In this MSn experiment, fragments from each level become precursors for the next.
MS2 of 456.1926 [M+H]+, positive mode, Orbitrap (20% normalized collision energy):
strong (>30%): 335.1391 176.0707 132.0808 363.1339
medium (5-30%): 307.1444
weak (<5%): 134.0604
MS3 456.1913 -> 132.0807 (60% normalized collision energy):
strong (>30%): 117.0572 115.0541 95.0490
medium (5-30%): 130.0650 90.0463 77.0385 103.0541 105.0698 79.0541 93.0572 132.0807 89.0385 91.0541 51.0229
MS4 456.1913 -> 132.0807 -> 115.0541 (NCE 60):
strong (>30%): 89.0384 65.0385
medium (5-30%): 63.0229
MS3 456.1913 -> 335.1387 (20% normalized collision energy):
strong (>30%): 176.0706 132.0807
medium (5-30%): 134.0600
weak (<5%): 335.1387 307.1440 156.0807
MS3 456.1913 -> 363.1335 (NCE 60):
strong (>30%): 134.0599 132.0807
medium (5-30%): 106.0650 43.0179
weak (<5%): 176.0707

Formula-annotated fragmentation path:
C27H26N3O4+ -(C18H16N2O4)-> C9H10N+ -(H3N)-> C9H7+
C27H26N3O4+ -(C7H7NO)-> C20H19N2O3+
C27H26N3O4+ -(C6H7N)-> C21H19N2O4+
Give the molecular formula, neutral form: C27H25N3O4
Compound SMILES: CC(=O)N1CC(C(=O)N2c3ccccc3CCC2C(=O)Nc2ccccc2)Oc2ccccc21
